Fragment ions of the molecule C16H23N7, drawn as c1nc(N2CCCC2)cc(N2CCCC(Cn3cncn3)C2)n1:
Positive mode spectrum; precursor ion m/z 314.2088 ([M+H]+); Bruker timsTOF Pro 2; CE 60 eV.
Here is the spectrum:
-----
ion 191.1297: 100
ion 177.1144: 67
ion 121.0769: 49
ion 203.1297: 22
ion 217.1453: 17
ion 189.1143: 17
ion 135.0683: 13
ion 245.1767: 9
ion 175.0998: 9
ion 201.1142: 6
ion 202.1228: 6
ion 165.1142: 6
ion 161.0828: 6
ion 231.1606: 5
ion 79.0297: 5
ion 97.0767: 5
-----
CCS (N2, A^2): 174.9
